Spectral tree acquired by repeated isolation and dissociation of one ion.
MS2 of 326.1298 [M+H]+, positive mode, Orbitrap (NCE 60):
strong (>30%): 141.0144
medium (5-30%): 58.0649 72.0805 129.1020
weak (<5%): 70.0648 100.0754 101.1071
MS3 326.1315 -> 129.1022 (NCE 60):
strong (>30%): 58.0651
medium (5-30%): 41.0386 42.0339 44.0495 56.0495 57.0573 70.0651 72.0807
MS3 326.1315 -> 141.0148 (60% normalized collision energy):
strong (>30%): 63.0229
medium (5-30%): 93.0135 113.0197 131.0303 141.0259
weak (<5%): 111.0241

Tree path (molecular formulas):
C15H18F2N3O3+ -(C9H5F2NO2)-> C6H13N2O+
C15H18F2N3O3+ -(C8H15N3O2)-> C7H3F2O+
FORMULA	C15H17F2N3O3
SMILES	CC1CN(C(=O)CNC(=O)c2ccc(F)cc2F)CC(=O)N1C
